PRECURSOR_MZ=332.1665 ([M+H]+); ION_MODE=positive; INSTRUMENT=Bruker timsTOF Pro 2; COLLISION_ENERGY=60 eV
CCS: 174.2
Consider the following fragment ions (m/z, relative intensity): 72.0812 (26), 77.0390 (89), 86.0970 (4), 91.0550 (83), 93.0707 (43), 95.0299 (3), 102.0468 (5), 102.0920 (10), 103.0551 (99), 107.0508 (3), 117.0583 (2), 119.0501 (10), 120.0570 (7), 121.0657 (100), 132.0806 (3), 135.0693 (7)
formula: C19H22FNO3
diagnostic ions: 77.0390 = phenyl
smiles: N(C)(CCc1ccccc1O)C(=O)C(C)(C)Oc1ccc(F)cc1
